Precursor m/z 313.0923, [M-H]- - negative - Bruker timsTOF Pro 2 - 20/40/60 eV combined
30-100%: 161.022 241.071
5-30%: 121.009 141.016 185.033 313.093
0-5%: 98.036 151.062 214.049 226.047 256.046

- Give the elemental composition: C13H13F3N4O2
- Which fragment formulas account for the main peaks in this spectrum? 241.071 C10H8F3N4-; 161.022 C7H4F3O-; 121.009 C7H2FO-
- What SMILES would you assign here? CC(Oc1ccc(C(F)(F)F)cc1)C(=O)Nc1nncn1C
- What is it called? N-(4-methyl-4H-1,2,4-triazol-3-yl)-2-[4-(trifluoromethyl)phenoxy]propanamide
